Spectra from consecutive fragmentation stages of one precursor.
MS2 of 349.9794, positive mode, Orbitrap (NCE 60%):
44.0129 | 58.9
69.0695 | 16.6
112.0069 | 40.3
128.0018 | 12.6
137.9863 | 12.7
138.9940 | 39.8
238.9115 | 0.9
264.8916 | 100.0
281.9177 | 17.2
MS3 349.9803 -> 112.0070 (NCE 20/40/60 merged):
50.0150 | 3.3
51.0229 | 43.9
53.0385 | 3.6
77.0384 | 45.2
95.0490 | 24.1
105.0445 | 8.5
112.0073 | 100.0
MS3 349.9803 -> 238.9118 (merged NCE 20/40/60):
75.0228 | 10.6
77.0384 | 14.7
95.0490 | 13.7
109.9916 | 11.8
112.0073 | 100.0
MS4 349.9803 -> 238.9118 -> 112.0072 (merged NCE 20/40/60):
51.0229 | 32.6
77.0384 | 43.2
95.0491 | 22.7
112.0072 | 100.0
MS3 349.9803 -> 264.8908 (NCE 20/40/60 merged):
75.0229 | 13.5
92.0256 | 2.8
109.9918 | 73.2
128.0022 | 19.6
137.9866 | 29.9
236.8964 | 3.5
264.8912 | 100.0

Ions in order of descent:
C12H14ClINO+ -(C6H9INO)-> C6H5Cl+
C12H14ClINO+ -(C6H9NO)-> C6H5ClI+ -(I)-> C6H5Cl+
C12H14ClINO+ -(C5H11N)-> C7H3ClIO+
ADDUCT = [M+H]+
FORMULA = C12H13ClINO
SMILES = O=C(NC1CCCC1)c1cc(I)ccc1Cl
